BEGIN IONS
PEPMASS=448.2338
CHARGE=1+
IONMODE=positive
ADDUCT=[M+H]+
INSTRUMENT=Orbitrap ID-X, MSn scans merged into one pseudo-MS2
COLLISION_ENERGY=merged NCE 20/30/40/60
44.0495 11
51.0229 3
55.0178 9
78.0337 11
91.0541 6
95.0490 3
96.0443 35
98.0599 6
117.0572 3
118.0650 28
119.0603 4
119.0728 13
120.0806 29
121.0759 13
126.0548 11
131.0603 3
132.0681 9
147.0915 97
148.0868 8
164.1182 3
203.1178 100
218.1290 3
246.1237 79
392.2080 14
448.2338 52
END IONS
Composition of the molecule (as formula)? C25H29N5O3
Annotated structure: CCC(=O)N1CCc2cc(N3CC(C(=O)N4CCN(c5ccccn5)CC4)CC3=O)ccc21
What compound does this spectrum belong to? 1-(1-PROPANOYL-2,3-DIHYDRO-1H-INDOL-5-YL)-4-[4-(PYRIDIN-2-YL)PIPERAZINE-1-CARBONYL]PYRROLIDIN-2-ONE
